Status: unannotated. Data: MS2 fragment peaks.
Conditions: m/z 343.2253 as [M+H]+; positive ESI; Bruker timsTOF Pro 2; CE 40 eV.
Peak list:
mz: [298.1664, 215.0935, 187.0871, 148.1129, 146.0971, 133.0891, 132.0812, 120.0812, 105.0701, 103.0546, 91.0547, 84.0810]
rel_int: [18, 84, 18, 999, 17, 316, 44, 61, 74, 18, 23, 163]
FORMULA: C18H26N6O
GROUPS: amide; secondary amine; tertiary amine; benzene ring; piperidine
SMILES: CN(C)CC(NC(=O)c1cn(C2CCNCC2)nn1)c1ccccc1
